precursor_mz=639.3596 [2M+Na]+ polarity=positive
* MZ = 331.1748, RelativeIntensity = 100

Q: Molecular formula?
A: C15H24N4O3
Q: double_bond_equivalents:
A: 6
Q: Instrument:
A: Bruker timsTOF Pro 2
Q: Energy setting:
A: 40 eV
Q: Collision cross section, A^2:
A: 239.5
